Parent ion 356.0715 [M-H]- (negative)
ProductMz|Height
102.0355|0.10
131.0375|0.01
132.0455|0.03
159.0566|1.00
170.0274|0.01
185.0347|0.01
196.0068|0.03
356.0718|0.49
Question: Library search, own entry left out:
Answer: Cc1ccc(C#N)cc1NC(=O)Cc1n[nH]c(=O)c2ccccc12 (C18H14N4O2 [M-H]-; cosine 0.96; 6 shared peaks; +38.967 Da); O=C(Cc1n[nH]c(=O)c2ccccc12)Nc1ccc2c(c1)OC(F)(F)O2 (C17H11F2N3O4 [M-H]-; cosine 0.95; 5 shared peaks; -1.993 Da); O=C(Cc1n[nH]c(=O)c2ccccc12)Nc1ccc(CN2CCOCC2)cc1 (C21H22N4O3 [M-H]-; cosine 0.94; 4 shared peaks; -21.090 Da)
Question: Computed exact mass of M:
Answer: 357.0783
Question: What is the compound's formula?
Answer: C17H15N3O4S
Question: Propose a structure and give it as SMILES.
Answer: CS(=O)(=O)c1ccc(NC(=O)Cc2n[nH]c(=O)c3ccccc23)cc1
Question: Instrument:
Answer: Bruker timsTOF Pro 2
Question: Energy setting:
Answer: 20/40/60 eV combined
Question: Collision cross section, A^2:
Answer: 186.4
